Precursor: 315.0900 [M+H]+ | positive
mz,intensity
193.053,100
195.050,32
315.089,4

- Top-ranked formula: C17H15ClN2O2
- Elucidated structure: CC(OC(=O)c1ccccc1)c1nc2cc(Cl)ccc2n1C
- Instrument: Bruker timsTOF Pro 2
- Energy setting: 20 eV
- Collision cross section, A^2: 174.5
